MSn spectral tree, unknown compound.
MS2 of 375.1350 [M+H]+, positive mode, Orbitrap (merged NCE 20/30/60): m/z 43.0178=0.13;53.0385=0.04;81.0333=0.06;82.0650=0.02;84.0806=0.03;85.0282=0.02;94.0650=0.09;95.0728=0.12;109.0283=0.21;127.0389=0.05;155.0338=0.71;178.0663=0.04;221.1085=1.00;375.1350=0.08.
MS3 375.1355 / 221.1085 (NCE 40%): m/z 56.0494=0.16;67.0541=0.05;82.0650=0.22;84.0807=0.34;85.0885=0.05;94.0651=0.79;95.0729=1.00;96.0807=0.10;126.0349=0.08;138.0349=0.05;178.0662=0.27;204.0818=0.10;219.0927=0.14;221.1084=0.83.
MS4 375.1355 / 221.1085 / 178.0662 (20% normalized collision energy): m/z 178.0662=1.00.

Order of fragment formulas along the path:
C19H20FN2O5+, minus C7H6O4 gives C12H14FN2O+, minus C2H5N gives C10H9FNO+
{"formula": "C19H19FN2O5", "smiles": "O=c1cc(CO)oc(CN2CCC(c3noc4cc(F)ccc34)CC2)c1O"}
